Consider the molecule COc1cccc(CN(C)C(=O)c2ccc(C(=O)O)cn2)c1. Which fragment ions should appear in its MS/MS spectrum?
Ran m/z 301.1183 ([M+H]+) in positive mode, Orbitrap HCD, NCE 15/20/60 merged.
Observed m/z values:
- 65.039 (4);
- 78.047 (4);
- 91.054 (38);
- 95.049 (8);
- 106.042 (3);
- 121.065 (100)
